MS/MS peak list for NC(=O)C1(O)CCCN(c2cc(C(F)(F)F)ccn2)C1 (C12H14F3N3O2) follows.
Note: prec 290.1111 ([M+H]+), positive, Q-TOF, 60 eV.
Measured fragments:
+++, above 30% of base peak | 146.0216	175.0482
++, 5-30% | 126.0156	148.0377	163.0482	164.0323	187.0482	189.0640	199.0489	200.0572	201.0642	227.0793
